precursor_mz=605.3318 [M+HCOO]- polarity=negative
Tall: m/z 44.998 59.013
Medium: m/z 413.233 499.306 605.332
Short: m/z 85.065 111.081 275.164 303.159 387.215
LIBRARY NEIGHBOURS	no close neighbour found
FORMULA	C32H48O8
FRAGMENTS	499.306 C30H43O6-; 59.013 C2H3O2-; 44.998 CHO2-
RDBE	9
CLASS	Steroids and steroid derivatives
SMILES	CC(=O)OC(C)(C)C=CC(=O)C(C)(O)C1C(O)CC2(C)C3CC=C4C(CC(O)C(O)C4(C)C)C3(C)C(=O)CC12C
NAME	CUCURBITACIN Q1
MAIN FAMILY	Elaeocarpaceae
INSTRUMENT	Orbitrap ID-X
COLLISION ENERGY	NCE 20/30/60 merged
